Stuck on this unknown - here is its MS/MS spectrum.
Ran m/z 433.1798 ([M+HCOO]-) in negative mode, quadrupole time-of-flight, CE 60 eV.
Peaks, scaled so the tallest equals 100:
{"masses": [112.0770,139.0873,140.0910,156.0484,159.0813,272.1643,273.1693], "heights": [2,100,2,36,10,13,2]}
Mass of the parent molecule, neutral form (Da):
388.1821
Precursor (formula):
C22H29N2O5S-
Major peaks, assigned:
159.0813 C11H11O-; 156.0484 C7H10NOS-; 139.0873 C7H11N2O-
Calculated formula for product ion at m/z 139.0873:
C7H11N2O-
To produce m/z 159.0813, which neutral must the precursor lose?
C11H18N2O4S
Deduce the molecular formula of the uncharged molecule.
C21H28N2O3S
How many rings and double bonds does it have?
9
Substructures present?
amide; methoxy; thioether; benzene ring
SMILES:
COc1ccc2c(c1)CCCC2CC(=O)N1CSCC1C(=O)NCC1CC1
